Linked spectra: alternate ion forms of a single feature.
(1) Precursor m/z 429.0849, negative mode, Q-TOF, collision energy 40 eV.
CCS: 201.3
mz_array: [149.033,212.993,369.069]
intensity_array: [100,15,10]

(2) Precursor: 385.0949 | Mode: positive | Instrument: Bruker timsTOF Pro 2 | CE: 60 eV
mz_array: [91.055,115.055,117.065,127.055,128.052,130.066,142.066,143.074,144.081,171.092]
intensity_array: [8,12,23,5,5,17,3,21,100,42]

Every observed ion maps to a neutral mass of 384.0867 from 429.0849 as [M+HCOO]-, 384.0876 from 385.0949 as [M+H]+.
FORMULA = C16H15F3N4O2S
FRAGMENTS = from the [M+H]+ precursor, 144.081 C10H10N+
SMILES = Cn1cc(S(=O)(=O)N2CCn3c(cc4ccccc43)C2)c(C(F)(F)F)n1
